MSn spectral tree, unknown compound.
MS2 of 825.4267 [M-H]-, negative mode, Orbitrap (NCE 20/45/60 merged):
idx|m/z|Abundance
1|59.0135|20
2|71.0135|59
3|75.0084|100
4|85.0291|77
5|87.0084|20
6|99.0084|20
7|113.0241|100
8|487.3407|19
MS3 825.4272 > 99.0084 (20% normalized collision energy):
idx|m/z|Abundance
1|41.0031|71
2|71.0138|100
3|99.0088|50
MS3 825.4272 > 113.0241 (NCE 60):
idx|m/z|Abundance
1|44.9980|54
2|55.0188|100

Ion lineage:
C42H65O16- -(C38H62O13)-> C4H3O3-
C42H65O16- -(C37H60O13)-> C5H5O3-
What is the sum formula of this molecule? C42H66O16. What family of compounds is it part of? Prenol lipids / Terpene glycosides. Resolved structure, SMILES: C12CCC3(C)C(CC=C4C5CC(C)(C)CCC5(C(=O)OC5OC(CO)C(O)C(O)C5O)CCC43C)C1(C)CCC(OC1OC(C(=O)O)C(O)C(O)C1O)C2(CO)CO. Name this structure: Hexopyranose, 1-O-[(3beta,5xi,9xi)-3-(hexopyranuronosyloxy)-23,24-dihydroxy-28-oxoolean-12-en-28-yl]-.
